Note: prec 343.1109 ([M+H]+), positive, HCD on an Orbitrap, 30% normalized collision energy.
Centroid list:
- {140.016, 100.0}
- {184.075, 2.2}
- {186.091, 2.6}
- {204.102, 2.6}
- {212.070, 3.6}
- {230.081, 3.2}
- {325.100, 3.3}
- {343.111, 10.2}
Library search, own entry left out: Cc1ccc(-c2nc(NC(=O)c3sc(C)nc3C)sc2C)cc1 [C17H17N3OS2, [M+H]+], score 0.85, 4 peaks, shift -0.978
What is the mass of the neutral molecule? 342.1038
Formula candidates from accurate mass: C16H20F2N2S2 (+0.1 ppm), C18H18N2O3S (-0.6 ppm), C26H14O (-2.5 ppm), C12H19N6O2PS (+2.5 ppm), C11H21ClFN4O3P (+3.6 ppm); 44 CHNOPSFCl formulas within 5 ppm
Assigned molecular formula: C18H18N2O3S
Give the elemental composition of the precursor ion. C18H19N2O3S+
Q: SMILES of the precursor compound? Cc1nc(C)c(C(=O)N2CCCC3(C2)OC(=O)c2ccccc23)s1
